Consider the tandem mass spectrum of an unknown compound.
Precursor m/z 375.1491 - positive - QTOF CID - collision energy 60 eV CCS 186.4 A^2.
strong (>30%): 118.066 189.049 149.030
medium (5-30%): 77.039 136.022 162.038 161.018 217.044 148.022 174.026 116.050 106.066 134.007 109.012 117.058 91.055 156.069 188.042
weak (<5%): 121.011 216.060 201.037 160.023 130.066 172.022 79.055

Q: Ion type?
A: [M+H]+
Q: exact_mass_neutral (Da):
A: 374.1413
Q: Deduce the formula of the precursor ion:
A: C18H23N4O3S+
Q: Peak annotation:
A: 189.049 C10H9N2S+, 161.018 C8H5N2S+, 77.039 C6H5+
Q: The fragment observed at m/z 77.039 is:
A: C6H5+
Q: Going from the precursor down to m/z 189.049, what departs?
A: C8H14N2O3
Q: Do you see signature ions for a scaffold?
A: 77.039 = phenyl
Q: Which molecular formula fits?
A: C18H22N4O3S
Q: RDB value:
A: 10
Q: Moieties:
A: amide; aniline nitrogen; benzene ring; morpholine; thiazole
Q: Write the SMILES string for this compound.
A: CC(=O)NCC1CN(C(=O)c2csc(N(C)c3ccccc3)n2)CCO1
